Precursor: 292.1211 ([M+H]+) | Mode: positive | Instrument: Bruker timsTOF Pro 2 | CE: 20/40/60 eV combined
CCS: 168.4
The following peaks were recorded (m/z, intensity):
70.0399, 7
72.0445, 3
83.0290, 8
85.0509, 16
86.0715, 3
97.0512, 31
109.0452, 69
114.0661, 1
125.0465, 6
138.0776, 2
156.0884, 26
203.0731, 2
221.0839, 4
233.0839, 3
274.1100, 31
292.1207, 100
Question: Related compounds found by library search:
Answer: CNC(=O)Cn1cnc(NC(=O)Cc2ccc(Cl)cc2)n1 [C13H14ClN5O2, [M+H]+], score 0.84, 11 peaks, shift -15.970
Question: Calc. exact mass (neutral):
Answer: 291.1132
Question: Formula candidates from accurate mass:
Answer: C13H14FN5O2 (+2.3 ppm), C16H21NS2 (+7.8 ppm), C8H17N7O3S (+8.5 ppm), C7H19ClFN5O4 (+9.8 ppm); 28 CHNOPSFCl formulas within 10 ppm
Question: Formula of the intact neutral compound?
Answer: C13H14FN5O2
Question: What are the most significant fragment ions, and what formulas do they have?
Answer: 274.1100 C13H13FN5O+; 233.0839 C11H10FN4O+; 221.0839 C10H10FN4O+; 156.0884 C5H10N5O+; 109.0452 C7H6F+; 97.0512 C3H5N4+; 85.0509 C2H5N4+; 70.0399 C2H4N3+
Question: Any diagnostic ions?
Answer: 109.0452 = fluorobenzyl
Question: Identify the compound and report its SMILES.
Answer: CNC(=O)Cn1cnc(NC(=O)Cc2ccccc2F)n1
